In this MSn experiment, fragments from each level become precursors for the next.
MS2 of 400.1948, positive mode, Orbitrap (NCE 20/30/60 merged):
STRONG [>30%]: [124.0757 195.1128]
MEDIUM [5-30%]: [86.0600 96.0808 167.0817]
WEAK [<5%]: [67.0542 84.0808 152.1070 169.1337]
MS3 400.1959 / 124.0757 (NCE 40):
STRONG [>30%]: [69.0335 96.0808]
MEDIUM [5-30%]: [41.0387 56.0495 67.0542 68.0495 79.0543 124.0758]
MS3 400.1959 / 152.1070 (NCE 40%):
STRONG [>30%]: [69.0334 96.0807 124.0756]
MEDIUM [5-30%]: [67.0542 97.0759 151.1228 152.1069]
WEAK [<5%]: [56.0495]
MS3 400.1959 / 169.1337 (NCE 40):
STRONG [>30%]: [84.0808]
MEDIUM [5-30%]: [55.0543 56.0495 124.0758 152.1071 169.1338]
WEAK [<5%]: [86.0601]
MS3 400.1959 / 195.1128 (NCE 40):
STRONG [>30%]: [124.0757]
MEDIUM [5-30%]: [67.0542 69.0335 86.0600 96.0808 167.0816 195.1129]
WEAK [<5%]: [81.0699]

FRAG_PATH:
C18H25F3N5O2+, minus C11H15F3N4O gives C7H10NO+
C18H25F3N5O2+, minus C9H11F3N4O gives C9H14NO+
C18H25F3N5O2+, minus C9H8F3N3O gives C9H17N2O+
C18H25F3N5O2+, minus C8H10F3N3 gives C10H15N2O2+
Adduct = [M+H]+
Formula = C18H24F3N5O2
Smiles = N1(C2CCN(C(=O)Nc3cn(CC(F)(F)F)nc3C3CC3)CC2)CCCC1=O
